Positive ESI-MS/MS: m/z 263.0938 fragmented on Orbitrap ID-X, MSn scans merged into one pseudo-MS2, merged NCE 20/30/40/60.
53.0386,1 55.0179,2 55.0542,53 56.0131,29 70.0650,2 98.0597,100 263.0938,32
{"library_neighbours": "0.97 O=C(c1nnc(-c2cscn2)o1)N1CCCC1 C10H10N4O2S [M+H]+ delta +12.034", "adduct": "[M+H]+", "formula": "C12H11FN4O2", "fragments": "98.0597 C5H8NO+; 56.0131 C2H2NO+; 55.0542 C4H7+", "smiles": "O=C(c1nnc(-c2ccc(F)cn2)o1)N1CCCC1", "name": "5-fluoro-2-[5-(pyrrolidine-1-carbonyl)-1,3,4-oxadiazol-2-yl]pyridine"}
